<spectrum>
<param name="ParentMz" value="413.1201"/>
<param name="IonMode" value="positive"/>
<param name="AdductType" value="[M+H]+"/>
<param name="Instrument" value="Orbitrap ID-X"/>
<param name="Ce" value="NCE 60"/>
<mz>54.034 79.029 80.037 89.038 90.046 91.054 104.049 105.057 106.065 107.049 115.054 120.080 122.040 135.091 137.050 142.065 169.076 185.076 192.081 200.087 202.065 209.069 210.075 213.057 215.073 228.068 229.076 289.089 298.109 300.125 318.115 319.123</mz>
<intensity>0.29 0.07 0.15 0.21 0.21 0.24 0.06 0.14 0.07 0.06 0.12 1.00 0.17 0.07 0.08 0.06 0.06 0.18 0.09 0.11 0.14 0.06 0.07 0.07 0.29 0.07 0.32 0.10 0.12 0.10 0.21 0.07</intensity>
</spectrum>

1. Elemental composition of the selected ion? C19H18FN6O2S+
2. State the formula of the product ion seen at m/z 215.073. C11H8FN4+
3. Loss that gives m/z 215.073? C8H10N2O2S
4. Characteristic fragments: 91.054 = benzyl/tropylium
5. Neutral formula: C19H17FN6O2S
6. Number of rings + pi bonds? 14
7. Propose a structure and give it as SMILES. c1(-c2ccccc2F)nnc2ccc(NCc3ccc(S(=O)(=O)NC)cc3)nn12
